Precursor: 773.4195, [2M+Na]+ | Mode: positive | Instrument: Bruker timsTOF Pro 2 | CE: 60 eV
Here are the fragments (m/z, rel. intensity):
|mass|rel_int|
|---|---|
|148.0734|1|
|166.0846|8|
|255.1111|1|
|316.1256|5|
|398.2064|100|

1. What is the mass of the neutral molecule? 375.2158
2. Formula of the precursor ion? C40H58N6NaO8+
3. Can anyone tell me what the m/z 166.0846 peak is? C7H13NNaO2+
4. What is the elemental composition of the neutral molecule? C20H29N3O4
5. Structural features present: carboxylic acid; urea; pyridine; piperidine
6. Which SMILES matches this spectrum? C1C(CC(=O)O)CCCN1C(=O)NCc1ccc(OC2CCCCC2)nc1
